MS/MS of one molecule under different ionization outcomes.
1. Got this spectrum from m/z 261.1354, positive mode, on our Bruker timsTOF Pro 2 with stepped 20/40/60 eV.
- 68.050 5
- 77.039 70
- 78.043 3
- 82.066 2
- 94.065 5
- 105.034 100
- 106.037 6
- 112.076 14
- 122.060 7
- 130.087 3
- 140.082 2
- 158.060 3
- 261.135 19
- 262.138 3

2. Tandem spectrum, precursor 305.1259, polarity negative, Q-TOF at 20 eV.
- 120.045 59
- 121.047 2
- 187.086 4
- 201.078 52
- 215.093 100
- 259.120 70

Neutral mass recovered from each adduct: 260.1281 from 261.1354 as [M+H]+; 260.1277 from 305.1259 as [M+HCOO]-.
{"formula": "C13H16N4O2", "fragments": "from the [M+H]+ precursor, 122.060 C7H8NO+; 105.034 C7H5O+; 94.065 C6H8N+; 77.039 C6H5+", "smiles": "CC(O)Cn1cc(CNC(=O)c2ccccc2)nn1"}
